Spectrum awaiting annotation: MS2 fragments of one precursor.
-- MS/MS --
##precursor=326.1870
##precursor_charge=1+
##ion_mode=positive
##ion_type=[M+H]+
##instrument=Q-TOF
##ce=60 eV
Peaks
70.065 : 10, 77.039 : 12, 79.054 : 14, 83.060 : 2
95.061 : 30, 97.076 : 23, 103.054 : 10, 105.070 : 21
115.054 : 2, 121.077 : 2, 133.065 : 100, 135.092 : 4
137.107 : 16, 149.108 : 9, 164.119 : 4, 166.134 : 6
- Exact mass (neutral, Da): 325.1790
- Which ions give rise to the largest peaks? 133.065 C9H9O+, 97.076 C5H9N2+, 95.061 C5H7N2+
- What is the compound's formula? C19H23N3O2
- From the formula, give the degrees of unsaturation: 10
- What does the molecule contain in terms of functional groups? amide, benzene ring, piperidine, pyrazole
- Please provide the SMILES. Cc1cc(C2CCCN(C(=O)Cc3ccc4c(c3)CCO4)C2)n[nH]1
- Name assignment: 2-(2,3-dihydro-1-benzofuran-5-yl)-1-[3-(5-methyl-1H-pyrazol-3-yl)piperidin-1-yl]ethan-1-one
